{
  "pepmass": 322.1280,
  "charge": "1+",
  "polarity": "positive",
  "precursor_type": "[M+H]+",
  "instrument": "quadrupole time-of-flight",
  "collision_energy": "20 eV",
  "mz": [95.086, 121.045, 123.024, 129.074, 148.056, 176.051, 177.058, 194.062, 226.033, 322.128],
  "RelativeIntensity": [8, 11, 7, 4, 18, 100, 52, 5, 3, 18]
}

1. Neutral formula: C17H20FNO2S
2. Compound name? 4-(cyclohexylmethanesulfinylmethyl)-2-(3-fluorophenyl)-1,3-oxazole
3. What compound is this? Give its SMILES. O=S(Cc1coc(-c2cccc(F)c2)n1)CC1CCCCC1
